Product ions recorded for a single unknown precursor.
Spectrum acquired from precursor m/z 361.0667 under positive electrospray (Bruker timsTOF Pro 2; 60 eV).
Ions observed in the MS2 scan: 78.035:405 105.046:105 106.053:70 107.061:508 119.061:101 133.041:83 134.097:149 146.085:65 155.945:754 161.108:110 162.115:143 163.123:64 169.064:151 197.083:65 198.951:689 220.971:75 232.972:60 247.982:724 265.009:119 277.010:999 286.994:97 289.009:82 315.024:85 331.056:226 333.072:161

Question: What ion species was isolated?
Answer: [M+H]+
Question: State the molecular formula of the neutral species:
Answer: C16H17BrN4O
Question: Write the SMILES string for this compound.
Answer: CC1CCN(c2cc(C(=O)Nc3ccc(Br)cn3)ccn2)C1
